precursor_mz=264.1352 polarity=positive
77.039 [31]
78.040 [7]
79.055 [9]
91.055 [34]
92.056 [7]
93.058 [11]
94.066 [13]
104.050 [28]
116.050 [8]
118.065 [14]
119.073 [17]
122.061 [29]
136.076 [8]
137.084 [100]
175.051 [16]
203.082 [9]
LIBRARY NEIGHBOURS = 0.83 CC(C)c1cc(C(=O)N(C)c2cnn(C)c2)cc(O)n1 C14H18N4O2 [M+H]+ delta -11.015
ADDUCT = [M+H]+
FORMULA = C13H17N3O3
SMILES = CC(C)c1cc(C(=O)NC2(C(N)=O)CC2)cc(O)n1
INSTRUMENT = Bruker timsTOF Pro 2
COLLISION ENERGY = 60 eV
CCS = 168.3
